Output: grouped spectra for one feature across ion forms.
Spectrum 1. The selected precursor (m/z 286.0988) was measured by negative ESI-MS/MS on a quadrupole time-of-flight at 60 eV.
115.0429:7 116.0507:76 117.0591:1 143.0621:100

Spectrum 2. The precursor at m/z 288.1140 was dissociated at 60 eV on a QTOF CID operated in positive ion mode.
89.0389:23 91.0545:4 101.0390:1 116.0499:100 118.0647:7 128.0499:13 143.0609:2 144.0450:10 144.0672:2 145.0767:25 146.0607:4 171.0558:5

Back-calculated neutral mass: 287.1061 from 286.0988 as [M-H]-, 287.1067 from 288.1140 as [M+H]+.
1. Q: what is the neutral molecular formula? C18H13N3O
2. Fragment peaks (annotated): from the [M+H]+ precursor, 145.0767 C9H9N2+; 144.0450 C9H6NO+; 128.0499 C9H6N+; 118.0647 C8H8N+; 116.0499 C8H6N+
3. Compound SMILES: O=C(Nc1ccc2ncccc2c1)c1cccc2[nH]ccc12
